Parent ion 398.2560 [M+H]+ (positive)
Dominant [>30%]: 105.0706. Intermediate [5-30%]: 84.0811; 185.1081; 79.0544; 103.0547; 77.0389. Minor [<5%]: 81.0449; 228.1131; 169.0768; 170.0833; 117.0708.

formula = C22H31N5O2
fragments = 185.1081 C12H13N2+; 105.0706 C8H9+; 84.0811 C5H10N+
diagnostic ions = 77.0389 = phenyl
name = (2S)-2-[(morpholin-4-yl)methyl]-N-{[1-(2-phenylethyl)-1H-imidazol-2-yl]methyl}pyrrolidine-1-carboxamide
smiles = C1CCN(C(=O)NCc2nccn2CCc2ccccc2)C1CN1CCOCC1
instrument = Bruker timsTOF Pro 2
collision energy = 60 eV
ccs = 193.5
